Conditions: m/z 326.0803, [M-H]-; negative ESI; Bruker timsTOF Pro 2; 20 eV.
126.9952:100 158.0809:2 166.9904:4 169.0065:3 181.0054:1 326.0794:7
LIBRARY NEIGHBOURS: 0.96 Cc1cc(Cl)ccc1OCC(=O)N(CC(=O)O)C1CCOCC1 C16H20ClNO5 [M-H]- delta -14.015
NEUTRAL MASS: 327.0874
FORMULA: C15H18ClNO5
FRAGMENTS: 169.0065 C8H6ClO2-; 166.9904 C8H4ClO2-; 126.9952 C6H4ClO-
SMILES: O=C(O)CN(C(=O)COc1ccc(Cl)cc1)C1CCOCC1
